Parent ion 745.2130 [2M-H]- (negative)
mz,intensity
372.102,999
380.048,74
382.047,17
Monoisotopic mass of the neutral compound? 373.1096. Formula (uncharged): C18H19N3O4S. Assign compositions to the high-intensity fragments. 372.102 C18H18N3O4S-. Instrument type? Bruker timsTOF Pro 2. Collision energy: 20 eV. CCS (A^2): 251.6.
